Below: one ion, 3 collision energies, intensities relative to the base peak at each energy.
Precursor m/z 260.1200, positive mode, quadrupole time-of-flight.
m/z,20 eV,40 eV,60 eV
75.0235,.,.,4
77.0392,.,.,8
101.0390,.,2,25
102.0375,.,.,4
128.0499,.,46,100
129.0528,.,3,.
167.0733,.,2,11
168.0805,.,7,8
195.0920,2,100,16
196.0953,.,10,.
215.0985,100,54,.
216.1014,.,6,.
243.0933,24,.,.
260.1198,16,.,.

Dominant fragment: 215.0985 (C13H12FN2+) at low energy, 128.0499 (C9H6N+) at high energy.
- What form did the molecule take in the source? [M+H]+
- What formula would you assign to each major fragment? 243.0933 C14H12FN2O+; 215.0985 C13H12FN2+; 195.0920 C13H11N2+; 167.0733 C12H9N+; 128.0499 C9H6N+
- Neutral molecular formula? C14H14FN3O
- Structure, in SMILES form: C1C(F)CN(c2ccc3ccccc3n2)C1C(N)=O
- Which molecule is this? (2S,4R)-4-fluoro-1-(quinolin-2-yl)pyrrolidine-2-carboxamide
